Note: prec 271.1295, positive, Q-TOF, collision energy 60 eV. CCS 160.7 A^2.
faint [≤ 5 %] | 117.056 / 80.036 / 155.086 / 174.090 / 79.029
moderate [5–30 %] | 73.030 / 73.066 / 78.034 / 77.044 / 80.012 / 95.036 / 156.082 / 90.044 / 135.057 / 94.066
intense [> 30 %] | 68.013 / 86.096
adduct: [M+H]+
formula: C12H18N2O5
name: (2R)-2-{[3-(hydroxymethyl)-5-methyl-1,2-oxazol-4-yl]formamido}-4-methylpentanoic acid
smiles: Cc1onc(CO)c1C(=O)NC(CC(C)C)C(=O)O
